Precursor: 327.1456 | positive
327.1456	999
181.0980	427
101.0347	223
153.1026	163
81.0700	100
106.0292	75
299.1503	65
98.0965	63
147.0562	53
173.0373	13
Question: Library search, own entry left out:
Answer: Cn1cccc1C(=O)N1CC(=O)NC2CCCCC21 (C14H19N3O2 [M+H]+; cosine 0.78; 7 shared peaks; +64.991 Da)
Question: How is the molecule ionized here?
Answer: [M+H]+
Question: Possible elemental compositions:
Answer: C17H18N4O3 (+1.3 ppm), C12H19ClN8O (+4.0 ppm), C14H24F2O4S (+6.1 ppm); 46 CHNOPSFCl formulas within 10 ppm
Question: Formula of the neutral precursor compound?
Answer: C17H18N4O3
Question: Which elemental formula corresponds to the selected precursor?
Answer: C17H19N4O3+
Question: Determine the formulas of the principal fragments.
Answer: 181.0980 C9H13N2O2+; 153.1026 C8H13N2O+; 106.0292 C6H4NO+; 101.0347 C3H5N2O2+; 81.0700 C6H9+
Question: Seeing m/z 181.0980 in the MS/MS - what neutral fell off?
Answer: C8H6N2O
Question: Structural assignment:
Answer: O=C1CN(C(=O)c2cc(-c3cccnc3)on2)C2CCCCC2N1
Question: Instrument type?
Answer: Bruker timsTOF Pro 2
Question: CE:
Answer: 20 eV
Question: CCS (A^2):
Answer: 192.5
